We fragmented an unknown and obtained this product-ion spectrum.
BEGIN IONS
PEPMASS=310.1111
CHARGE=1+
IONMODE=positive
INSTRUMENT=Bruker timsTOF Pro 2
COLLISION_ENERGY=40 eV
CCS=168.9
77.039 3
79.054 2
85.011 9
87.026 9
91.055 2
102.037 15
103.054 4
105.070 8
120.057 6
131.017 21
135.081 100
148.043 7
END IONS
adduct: [M+H]+
precursor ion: C15H20NO4S+
fragments: 148.043 C5H10NO2S+; 135.081 C9H11O+; 131.017 C5H7O2S+; 120.057 C8H8O+; 105.070 C8H9+; 102.037 C4H8NS+; 87.026 C4H7S+; 85.011 C4H5S+
diagnostic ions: 91.055 = benzyl/tropylium, 77.039 = phenyl
formula: C15H19NO4S
groups: carboxylic acid; amide; methoxy; thioether; benzene ring
smiles: COc1cc(CC(=O)NC2(C(=O)O)CCSC2)ccc1C
